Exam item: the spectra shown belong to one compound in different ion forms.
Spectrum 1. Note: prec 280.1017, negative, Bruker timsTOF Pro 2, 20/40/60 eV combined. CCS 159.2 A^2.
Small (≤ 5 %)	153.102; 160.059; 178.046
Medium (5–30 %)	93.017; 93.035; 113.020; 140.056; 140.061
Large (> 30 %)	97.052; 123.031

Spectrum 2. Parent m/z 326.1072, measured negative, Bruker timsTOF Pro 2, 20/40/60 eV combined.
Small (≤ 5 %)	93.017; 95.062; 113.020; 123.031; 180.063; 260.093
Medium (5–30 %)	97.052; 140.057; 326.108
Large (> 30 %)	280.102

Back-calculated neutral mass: 281.1090 from 280.1017 as [M-H]-, 281.1090 from 326.1072 as [M+HCOO]-.
What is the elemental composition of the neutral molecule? C12H13F2N5O. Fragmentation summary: from the [M+HCOO]- precursor, 280.102 C12H12F2N5O-; 140.057 C4H6N5O-; 113.020 C6H3F2-; 97.052 C3H5N4-. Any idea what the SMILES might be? CC(c1ccc(F)c(F)c1)n1cc(CNC(N)=O)nn1.
